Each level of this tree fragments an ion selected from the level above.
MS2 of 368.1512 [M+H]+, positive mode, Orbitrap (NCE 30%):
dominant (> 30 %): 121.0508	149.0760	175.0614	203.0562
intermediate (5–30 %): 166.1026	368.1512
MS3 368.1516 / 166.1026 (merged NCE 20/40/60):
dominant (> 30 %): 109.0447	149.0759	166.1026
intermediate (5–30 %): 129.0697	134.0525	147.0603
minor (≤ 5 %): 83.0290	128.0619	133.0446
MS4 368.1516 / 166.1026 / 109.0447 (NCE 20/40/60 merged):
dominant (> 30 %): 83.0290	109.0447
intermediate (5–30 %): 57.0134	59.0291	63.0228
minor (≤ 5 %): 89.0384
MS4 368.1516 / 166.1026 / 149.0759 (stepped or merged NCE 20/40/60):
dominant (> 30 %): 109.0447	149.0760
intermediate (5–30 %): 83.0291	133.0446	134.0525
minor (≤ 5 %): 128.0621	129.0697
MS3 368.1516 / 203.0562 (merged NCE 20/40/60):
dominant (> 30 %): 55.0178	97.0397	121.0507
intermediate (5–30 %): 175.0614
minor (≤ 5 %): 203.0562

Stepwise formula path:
C19H19FN5O2+, minus C9H6N4O2 gives C10H13FN+, minus C3H7N gives C7H6F+
C19H19FN5O2+, minus C9H6N4O2 gives C10H13FN+, minus H3N gives C10H10F+
C19H19FN5O2+, minus C10H12FN gives C9H7N4O2+
Formula	C19H18FN5O2
Smiles	O=C(CCc1nc(-c2ncccn2)no1)N1CCCC1c1cccc(F)c1
